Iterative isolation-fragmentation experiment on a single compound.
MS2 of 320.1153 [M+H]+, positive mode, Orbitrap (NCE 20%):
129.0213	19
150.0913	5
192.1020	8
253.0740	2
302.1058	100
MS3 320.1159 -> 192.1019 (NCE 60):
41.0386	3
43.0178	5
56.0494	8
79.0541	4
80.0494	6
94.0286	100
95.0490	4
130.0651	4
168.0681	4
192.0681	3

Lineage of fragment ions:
C16H19ClN3O2+ -(C5H5ClN2)-> C11H14NO2+
FORMULA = C16H18ClN3O2
SMILES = O=C(CC1(n2cccc2)CCOCC1)Nc1ccc(Cl)cn1
